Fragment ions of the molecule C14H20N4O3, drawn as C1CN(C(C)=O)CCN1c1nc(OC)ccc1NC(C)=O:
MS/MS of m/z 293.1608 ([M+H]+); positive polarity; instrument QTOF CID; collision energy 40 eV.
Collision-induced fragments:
dominant: 150.067 [C7H8N3O+] 151.075 164.083 [C8H10N3O+] 166.099 [C8H12N3O+] 175.076 177.091 190.099 [C10H12N3O+] 208.110 [C10H14N3O2+] 209.141 [C10H17N4O+]. intermediate: 112.077 [C6H10NO+] 136.052 [C6H6N3O+] 162.067 [C8H8N3O+] 176.082 [C9H10N3O+] 192.114 [C10H14N3O+] 251.151 [C12H19N4O2+].
CCS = 166.8
